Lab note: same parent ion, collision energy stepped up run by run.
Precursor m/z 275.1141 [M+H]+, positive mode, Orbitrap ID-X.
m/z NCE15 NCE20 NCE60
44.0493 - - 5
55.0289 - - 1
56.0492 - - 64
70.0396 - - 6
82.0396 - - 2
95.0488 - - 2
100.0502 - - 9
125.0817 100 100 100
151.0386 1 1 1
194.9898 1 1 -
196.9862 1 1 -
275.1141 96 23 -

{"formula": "C13H14N4O3", "smiles": "C(=O)(c1cc(OC)ccc1O)N1CCn2cnnc2C1"}
